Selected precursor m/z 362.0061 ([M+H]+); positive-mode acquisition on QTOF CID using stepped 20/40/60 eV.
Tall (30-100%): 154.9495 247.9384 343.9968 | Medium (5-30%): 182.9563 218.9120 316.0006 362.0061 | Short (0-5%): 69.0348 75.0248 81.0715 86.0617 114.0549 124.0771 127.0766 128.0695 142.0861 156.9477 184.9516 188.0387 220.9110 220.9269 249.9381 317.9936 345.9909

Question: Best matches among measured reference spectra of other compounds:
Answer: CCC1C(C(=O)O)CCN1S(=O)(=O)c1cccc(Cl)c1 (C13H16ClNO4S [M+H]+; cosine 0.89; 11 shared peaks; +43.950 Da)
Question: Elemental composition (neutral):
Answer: C13H16BrNO4S
Question: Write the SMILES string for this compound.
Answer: CCC1C(C(=O)O)CCN1S(=O)(=O)c1ccccc1Br
